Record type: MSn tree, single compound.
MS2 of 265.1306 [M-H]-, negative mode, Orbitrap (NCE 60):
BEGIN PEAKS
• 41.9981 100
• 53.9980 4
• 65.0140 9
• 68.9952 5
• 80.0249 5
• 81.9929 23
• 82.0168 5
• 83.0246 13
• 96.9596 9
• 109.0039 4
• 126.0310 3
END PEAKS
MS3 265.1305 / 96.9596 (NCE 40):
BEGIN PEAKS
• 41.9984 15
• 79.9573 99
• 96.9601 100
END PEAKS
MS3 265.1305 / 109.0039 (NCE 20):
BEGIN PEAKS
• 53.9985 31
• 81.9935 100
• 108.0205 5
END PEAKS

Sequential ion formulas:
C12H17N4O3-, minus C8H16N2O gives C4HN2O2-
- Determine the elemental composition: C12H18N4O3
- Annotation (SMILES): O=c1[nH]c(=O)[nH]c(C(=O)N(C)C2CCCCC2)c1N
